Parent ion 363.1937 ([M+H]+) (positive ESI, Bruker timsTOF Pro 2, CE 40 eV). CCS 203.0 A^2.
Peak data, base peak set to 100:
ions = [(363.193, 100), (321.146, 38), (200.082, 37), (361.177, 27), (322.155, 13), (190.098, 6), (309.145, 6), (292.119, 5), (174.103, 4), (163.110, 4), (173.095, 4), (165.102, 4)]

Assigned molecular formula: C20H22N6O. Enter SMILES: Cc1cc(C)n(-c2ccc(C(=O)Nc3ccc(N4CCCC4)nc3)cn2)n1. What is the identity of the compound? 6-(3,5-dimethyl-1H-pyrazol-1-yl)-N-[6-(pyrrolidin-1-yl)pyridin-3-yl]pyridine-3-carboxamide.
